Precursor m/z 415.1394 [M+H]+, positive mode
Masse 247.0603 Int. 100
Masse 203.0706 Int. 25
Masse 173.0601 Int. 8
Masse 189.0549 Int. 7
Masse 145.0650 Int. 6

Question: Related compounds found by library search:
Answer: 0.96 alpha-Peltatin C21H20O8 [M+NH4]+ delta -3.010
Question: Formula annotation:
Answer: C22H22O8
Question: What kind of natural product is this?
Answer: Shikimates and Phenylpropanoids > Lignans
Question: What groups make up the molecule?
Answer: lactone; phenol; methoxy; benzene ring
Question: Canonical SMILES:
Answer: COc1cc(C2c3cc4c(c(O)c3CC3COC(=O)C32)OCO4)cc(OC)c1OC
Question: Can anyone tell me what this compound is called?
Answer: beta-Peltatin
Question: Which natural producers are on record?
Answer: Podophyllum peltatum, Sinopodophyllum hexandrum, Linum flavum, Linum capitatum and 28 more
Question: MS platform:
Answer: Orbitrap ID-X
Question: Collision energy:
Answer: NCE 20%
